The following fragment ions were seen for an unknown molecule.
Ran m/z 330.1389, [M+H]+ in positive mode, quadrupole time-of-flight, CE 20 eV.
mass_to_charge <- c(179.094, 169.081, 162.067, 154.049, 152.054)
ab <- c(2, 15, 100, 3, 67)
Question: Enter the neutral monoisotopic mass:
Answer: 329.1310
Question: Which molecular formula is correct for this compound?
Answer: C16H19N5OS
Question: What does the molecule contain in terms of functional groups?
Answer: urea, thiazole, pyrimidine
Question: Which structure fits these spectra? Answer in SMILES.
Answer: O=C(Nc1cnc(C2CC2)nc1)NC1(c2nccs2)CCCC1
